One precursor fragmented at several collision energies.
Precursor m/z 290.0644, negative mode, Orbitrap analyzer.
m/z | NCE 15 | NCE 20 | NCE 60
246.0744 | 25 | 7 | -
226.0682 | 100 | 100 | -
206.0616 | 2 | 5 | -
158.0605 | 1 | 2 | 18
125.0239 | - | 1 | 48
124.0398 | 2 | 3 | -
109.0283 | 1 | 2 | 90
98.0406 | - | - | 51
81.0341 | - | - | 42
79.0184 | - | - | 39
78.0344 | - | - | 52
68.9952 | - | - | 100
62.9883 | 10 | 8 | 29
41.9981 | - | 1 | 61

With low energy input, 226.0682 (C11H10F2NO2-) is the prominent product ion; with high energy input, 68.9952 (CF3-) is.
Q: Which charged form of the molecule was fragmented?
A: [M-H]-
Q: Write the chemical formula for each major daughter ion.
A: 246.0744 C11H11F3NO2-; 226.0682 C11H10F2NO2-; 158.0605 C10H8NO-; 125.0239 C6H5O3-; 81.0341 C5H5O-; 79.0184 C5H3O-; 78.0344 C5H4N-; 68.9952 CF3-
Q: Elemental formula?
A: C12H12F3NO4
Q: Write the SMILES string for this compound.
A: Cc1ccc(C(=O)N2CCC(C(=O)O)(C(F)(F)F)C2)o1
